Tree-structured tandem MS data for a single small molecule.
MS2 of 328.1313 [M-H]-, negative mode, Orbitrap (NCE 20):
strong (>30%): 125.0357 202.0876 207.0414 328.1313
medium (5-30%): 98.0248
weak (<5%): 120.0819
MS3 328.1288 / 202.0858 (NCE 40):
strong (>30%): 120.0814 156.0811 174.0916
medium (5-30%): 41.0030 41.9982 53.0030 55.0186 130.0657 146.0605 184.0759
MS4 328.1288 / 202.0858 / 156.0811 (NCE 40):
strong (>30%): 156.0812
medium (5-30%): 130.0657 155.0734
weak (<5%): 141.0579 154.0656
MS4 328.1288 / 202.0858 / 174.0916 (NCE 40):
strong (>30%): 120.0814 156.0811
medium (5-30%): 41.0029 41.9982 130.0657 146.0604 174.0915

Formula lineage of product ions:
C17H18N3O4-, minus C5H6N2O2 gives C12H12NO2-, minus CH2O2 gives C11H10N-
C17H18N3O4-, minus C5H6N2O2 gives C12H12NO2-, minus CO gives C11H12NO-
Question: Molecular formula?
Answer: C17H19N3O4
Question: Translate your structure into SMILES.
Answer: Cc1ccc(NC(=O)CCC(=O)NNC(=O)c2ccco2)c(C)c1
